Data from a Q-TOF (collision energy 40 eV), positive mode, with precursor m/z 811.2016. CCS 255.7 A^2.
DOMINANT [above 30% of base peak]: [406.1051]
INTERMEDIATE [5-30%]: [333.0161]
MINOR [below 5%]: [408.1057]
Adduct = [2M+H]+
Formula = C16H18F3N3O4S
